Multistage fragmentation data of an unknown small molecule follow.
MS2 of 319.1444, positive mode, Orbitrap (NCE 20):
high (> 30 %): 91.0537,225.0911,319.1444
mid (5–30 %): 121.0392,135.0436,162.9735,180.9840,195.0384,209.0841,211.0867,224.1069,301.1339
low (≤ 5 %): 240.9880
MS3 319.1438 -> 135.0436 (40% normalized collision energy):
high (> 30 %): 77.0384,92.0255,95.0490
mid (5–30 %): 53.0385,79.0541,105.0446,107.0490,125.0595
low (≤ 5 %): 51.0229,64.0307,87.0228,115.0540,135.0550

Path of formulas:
C20H19N2O2+ -(C12H12N2)-> C8H7O2+
1. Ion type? [M+H]+
2. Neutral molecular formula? C20H18N2O2
3. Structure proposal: COc1cccc(C(=O)N(Cc2ccccc2)c2ccccn2)c1
